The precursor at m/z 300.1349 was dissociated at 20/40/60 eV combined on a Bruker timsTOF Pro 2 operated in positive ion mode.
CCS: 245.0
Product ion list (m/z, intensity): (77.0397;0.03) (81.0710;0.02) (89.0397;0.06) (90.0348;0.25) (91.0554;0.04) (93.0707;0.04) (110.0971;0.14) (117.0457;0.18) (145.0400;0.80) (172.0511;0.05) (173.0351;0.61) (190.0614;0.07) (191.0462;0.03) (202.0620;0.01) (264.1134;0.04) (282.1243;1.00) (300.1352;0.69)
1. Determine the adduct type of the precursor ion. [M+H]+
2. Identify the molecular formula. C16H17N3O3
3. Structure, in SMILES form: O=C(NC1CC2CC(O)C1C2)c1n[nH]c2ccccc2c1=O
4. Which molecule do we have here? N-[(1RS,2RS&,4SR,6SR&)-6-hydroxybicyclo[2.2.1]heptan-2-yl]-4-oxo-1,4-dihydrocinnoline-3-carboxamide
